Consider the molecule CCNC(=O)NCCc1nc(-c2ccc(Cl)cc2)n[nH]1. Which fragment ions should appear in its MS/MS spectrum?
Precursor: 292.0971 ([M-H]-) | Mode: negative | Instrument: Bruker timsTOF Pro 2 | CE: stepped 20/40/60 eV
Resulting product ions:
221.060 (100) [C10H10ClN4-]  192.034 (39) [C9H7ClN3-]  191.025 (13)
